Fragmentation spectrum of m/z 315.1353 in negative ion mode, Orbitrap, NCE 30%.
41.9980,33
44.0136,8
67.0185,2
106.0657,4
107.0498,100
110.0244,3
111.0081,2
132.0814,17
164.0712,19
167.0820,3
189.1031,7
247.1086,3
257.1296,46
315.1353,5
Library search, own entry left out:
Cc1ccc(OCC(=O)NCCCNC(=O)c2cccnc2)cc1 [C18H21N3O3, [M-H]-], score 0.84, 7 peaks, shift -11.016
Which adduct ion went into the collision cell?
[M-H]-
What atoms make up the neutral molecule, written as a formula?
C17H20N2O4
Q: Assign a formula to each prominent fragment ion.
257.1296 C15H17N2O2-; 164.0712 C9H10NO2-; 132.0814 C9H10N-; 107.0498 C7H7O-; 41.9980 CNO-
Annotated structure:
Cc1ccccc1OCC(=O)NCCCNC(=O)c1ccco1
